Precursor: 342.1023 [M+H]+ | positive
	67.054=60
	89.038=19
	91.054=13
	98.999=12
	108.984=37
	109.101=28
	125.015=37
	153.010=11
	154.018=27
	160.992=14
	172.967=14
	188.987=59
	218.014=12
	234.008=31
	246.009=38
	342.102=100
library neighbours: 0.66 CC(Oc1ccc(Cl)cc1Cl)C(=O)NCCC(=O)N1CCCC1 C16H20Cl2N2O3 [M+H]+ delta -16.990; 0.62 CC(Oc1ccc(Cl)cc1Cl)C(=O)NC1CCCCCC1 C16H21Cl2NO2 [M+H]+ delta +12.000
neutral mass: 341.0949
candidate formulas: C17H21Cl2NO2 (+0.3 ppm), C10H20ClF4N3OS (-0.4 ppm), C12H18ClF2N3O4 (-1.1 ppm), C13H16FN5O3S (-2.2 ppm), C14H17FN3O4P (+2.8 ppm); 41 CHNOPSFCl formulas within 5 ppm
formula: C17H21Cl2NO2
smiles: c1cc(OC(C)C(=O)NCCC2=CCCCC2)c(Cl)cc1Cl
instrument: Orbitrap ID-X, MSn scans merged into one pseudo-MS2
collision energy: NCE 20/30/40/60 merged
